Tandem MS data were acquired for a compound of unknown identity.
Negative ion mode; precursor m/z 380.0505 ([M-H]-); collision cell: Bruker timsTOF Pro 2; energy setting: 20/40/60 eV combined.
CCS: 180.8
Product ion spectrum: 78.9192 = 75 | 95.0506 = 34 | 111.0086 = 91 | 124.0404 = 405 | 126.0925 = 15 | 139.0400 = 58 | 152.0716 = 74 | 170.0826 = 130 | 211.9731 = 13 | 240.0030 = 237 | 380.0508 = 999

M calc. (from [M-H]-): 380.0505 + 1.0073 = 381.0578 Da
The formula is C17H20BrNO4 (+0.5 ppm, RDBE 8).
Annotated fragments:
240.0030 C10H11BrNO-, loss of C7H8O3
170.0826 C8H12NO3-, loss of C9H7BrO
152.0716 C8H10NO2-, loss of C9H9BrO2
139.0400 C7H7O3-, loss of C10H12BrNO
124.0404 C6H6NO2-, loss of C11H13BrO2
111.0086 C5H3O3-, loss of C12H16BrNO
95.0506 C6H7O-, loss of C11H12BrNO3
78.9192 Br-, loss of C17H19NO4; bromide
Bond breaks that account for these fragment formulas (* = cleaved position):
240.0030 *N(C)C1CCOc2ccc(Br)cc21
170.0826 *N(C)C(=O)CC1(C(=O)O)CCC1
152.0716 *C(=O)C1(CC(=O)N(*)C)CCC1
139.0400 *C(=O)CC1(C(=O)O)CCC1
Verdict: CN(C(=O)CC1(C(=O)O)CCC1)C1CCOc2ccc(Br)cc21 (formula C17H20BrNO4).
